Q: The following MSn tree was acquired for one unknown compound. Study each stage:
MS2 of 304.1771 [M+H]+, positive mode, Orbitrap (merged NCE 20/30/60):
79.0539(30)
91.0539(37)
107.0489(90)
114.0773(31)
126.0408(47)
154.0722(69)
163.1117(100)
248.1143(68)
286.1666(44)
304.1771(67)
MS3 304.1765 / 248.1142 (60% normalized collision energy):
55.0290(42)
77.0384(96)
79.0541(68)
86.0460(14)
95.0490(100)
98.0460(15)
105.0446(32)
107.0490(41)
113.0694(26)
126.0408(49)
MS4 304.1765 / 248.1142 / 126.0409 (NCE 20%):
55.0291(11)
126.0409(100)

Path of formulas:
C15H22N5O2+, minus C4H8 gives C11H14N5O2+, minus C8H10O gives C3H4N5O+
Formula	C15H21N5O2
Smiles	CCC(C)c1ccc(OCC(=O)Nc2nnn(CC)n2)cc1
